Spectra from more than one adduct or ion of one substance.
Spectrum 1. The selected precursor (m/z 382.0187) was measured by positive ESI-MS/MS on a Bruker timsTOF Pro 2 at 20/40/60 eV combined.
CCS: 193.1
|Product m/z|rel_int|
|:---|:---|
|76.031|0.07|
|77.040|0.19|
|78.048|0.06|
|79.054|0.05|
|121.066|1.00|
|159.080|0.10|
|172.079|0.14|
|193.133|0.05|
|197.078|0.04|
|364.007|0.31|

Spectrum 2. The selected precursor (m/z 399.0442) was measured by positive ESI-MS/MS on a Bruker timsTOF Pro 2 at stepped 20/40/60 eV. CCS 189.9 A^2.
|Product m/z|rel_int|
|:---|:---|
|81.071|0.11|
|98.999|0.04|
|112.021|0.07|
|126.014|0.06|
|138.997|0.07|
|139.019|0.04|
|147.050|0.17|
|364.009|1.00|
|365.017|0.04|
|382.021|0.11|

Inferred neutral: 381.0114 from 382.0187 as [M+H]+, 381.0104 from 399.0442 as [M+NH4]+
FORMULA: C13H16ClNO6S2
FRAGMENTS: from the [M+NH4]+ precursor, 382.021 C13H17ClNO6S2+; 365.017 C13H16ClNO5S2+; 364.009 C13H15ClNO5S2+; 147.050 C6H11O2S+; 81.071 C6H9+
SMILES: O=C(O)c1ccc(S(=O)(=O)NCC2CCCS(=O)(=O)C2)c(Cl)c1
